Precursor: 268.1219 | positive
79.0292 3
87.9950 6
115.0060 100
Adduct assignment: [M+H]+
Formula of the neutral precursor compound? C13H18ClN3O
Assigned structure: C1(N(C(=O)Cn2cc(Cl)cn2)C2CCCC2)CC1
MS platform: Bruker timsTOF Pro 2
CE: 40 eV
CCS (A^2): 162.8
